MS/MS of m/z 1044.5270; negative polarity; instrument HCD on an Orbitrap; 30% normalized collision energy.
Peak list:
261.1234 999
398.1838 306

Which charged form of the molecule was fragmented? [M-H]-. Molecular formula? C50H71N13O12. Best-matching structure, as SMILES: CCC(C)C(NC(=O)C(Cc1ccc(O)cc1)NC(=O)C(NC(=O)C(CCCN=C(N)N)NC(=O)C(N)CC(=O)O)C(C)C)C(=O)NC(Cc1cnc[nH]1)C(=O)N1CCCC1C(=O)NC(Cc1ccccc1)C(=O)O. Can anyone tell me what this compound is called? Angiotensin ii.
